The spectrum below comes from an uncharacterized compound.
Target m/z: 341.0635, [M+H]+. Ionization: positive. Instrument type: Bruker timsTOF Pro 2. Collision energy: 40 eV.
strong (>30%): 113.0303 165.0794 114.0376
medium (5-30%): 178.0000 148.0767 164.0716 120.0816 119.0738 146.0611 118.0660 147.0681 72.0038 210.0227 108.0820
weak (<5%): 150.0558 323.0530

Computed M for [M+H]+: 341.0635 - 1.0073 = 340.0562
Candidate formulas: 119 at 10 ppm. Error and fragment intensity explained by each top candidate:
C7H13F4N4O5P +0.7 ppm, 100%
C9H11F3N6O3S -0.9 ppm, 100%
C14H16N2O4S2 +3.2 ppm, 100%
Parsimony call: C14H16N2O4S2 (+3.2 ppm, RDBE 8) beats C7H13F4N4O5P, which covers the fragments equally but needs more heteroatom kinds.
Fragment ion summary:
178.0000 C5H8NO2S2+, loss of C9H9NO2
164.0716 C9H10NO2+, loss of C5H7NO2S2
148.0767 C9H10NO+, loss of C5H7NO3S2
120.0816 C8H10N+, loss of C6H7NO4S2
119.0738 C8H9N+, loss of C6H8NO4S2
114.0376 C5H8NS+, loss of C9H9NO4S
113.0303 C5H7NS+, loss of C9H10NO4S
Identified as Cc1nc(C)c(S(=O)(=O)Nc2ccc(C(=O)O)c(C)c2C)s1 (molecular formula C14H16N2O4S2).
